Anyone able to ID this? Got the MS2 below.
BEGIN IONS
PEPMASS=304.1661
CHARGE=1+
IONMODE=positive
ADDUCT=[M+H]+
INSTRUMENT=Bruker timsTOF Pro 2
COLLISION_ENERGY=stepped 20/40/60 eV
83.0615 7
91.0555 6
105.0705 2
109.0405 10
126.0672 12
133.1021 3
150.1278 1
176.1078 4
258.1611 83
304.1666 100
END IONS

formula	C16H21N3O3
groups	carboxylic acid, amide, pyrazole
smiles	N(C(=O)c1ccnn1C)C1(C(=O)O)C2CC3CC(C2)CC1C3
